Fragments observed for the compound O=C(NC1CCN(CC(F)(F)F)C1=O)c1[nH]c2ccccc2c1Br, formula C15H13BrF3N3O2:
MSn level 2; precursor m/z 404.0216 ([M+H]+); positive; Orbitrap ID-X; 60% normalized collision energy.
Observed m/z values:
strong (>30%): 133.0522 166.9492 193.9601 221.9551
medium (5-30%): 117.0572 132.0444 208.9473
weak (<5%): 90.0338 112.0368 119.0365 146.0410 161.0472 181.0585
